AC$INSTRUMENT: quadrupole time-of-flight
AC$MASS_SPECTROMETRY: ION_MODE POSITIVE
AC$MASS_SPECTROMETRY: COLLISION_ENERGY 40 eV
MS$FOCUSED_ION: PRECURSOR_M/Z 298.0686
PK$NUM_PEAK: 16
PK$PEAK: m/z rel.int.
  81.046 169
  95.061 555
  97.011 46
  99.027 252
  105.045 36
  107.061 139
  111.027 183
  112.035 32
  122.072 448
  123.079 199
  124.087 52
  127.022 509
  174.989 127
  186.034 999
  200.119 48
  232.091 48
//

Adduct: [M+H]+
Formula: C12H15N3O2S2
Smiles: Cc1cc(C)nc(NS(=O)(=O)c2cc(C)c(C)s2)n1
